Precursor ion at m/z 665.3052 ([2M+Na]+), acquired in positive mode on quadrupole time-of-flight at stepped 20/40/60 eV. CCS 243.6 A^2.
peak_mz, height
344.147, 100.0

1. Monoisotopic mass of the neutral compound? 321.1576
2. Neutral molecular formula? C17H23NO5
